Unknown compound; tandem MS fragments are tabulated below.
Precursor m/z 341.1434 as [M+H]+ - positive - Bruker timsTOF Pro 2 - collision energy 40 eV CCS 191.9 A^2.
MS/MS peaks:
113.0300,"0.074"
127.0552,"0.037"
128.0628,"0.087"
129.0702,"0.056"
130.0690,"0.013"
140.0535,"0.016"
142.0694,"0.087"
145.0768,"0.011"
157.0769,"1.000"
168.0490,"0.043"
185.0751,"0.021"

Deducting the [M+H]+ adduct from the precursor gives 341.1434 - 1.0073 = 340.1361 Da.
60 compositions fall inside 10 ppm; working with C18H20N4OS (+1.0 ppm; RDBE 11).
Can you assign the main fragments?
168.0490 C8H10NOS+, loss of C10H11N3
157.0769 C10H9N2+, loss of C8H12N2OS
142.0694 C7H12NS+, loss of C11H9N3O
113.0300 C5H7NS+, loss of C13H14N3O
Structural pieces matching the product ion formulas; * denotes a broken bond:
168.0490 *C(=O)c1sc(CCC)nc1C
157.0769 *Cc1ccc(-c2ccn[nH]2)cc1
142.0694 *c1sc(CCC)nc1C
113.0300 *Cc1nc(C)c(*)s1
Final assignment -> 4-methyl-2-propyl-N-{[4-(1H-pyrazol-5-yl)phenyl]methyl}-1,3-thiazole-5-carboxamide, C18H20N4OS, c1cc(-c2ccn[nH]2)ccc1CNC(=O)c1sc(CCC)nc1C
